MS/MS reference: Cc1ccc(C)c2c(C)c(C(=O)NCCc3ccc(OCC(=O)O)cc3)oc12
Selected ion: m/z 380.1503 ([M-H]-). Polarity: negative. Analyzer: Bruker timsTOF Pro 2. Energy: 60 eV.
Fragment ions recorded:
159.0820,"100" "C11H11O-"; 157.0656,"52" "C11H9O-"; 93.0342,"13" "C6H5O-"; 144.0565,"7" "C10H8O-";
119.0508,"5" "C8H7O-"; 131.0849,"3" "C10H11-"
